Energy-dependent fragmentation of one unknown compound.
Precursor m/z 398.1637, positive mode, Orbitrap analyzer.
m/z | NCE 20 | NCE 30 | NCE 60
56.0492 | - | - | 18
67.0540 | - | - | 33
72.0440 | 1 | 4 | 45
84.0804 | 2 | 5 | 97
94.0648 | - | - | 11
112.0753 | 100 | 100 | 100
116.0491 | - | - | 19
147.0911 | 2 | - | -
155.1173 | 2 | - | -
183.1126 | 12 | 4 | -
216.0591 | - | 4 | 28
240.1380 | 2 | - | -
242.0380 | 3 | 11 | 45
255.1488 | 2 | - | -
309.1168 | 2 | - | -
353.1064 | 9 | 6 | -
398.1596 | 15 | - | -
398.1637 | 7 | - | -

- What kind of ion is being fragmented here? [M+H]+
- Assign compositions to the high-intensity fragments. 242.0380 C12H8N3OS+; 216.0591 C11H10N3S+; 183.1126 C9H15N2O2+; 116.0491 C8H6N+; 112.0753 C6H10NO+; 94.0648 C6H8N+; 84.0804 C5H10N+; 72.0440 C3H6NO+
- Composition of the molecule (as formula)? C20H23N5O2S
- Structure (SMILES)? CN(C)C(=O)N1CCC(C(=O)Nc2ncc(Cc3ccc(C#N)cc3)s2)CC1
